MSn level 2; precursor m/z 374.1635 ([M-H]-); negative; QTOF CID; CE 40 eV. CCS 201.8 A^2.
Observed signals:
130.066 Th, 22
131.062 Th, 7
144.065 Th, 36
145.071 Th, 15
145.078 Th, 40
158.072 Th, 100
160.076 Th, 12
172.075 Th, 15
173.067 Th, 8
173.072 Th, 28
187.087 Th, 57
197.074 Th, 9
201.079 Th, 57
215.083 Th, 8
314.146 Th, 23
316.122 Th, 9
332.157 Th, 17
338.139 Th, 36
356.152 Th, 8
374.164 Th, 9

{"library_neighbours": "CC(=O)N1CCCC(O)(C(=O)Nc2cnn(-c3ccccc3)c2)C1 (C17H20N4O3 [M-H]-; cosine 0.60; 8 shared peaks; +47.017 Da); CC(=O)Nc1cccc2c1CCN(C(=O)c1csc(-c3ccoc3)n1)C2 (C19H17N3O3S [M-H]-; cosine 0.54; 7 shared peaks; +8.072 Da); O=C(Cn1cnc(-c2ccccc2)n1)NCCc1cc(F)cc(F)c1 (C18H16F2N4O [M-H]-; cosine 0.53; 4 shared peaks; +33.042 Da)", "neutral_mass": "375.1695", "formula": "C21H21N5O2", "precursor_ion": "C21H20N5O2-", "fragments": "201.079 C10H9N4O-; 197.074 C12H9N2O-; 187.087 C11H11N2O-; 173.072 C10H9N2O-; 160.076 C10H10NO-; 158.072 C9H8N3-; 145.078 C9H9N2-; 130.066 C9H8N-", "smiles": "CC(=O)Nc1cccc2c1CCN(C(=O)c1cncc(-c3cnn(C)c3)c1)C2"}
